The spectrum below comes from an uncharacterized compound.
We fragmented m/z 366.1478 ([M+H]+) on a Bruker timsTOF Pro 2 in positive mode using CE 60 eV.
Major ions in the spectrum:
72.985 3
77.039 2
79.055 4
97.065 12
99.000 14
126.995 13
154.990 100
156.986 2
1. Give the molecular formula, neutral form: C19H24ClNO4
2. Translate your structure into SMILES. O1CCN(C(=O)c2ccc(OC3CCC3)cc2Cl)CC12CCCOC2
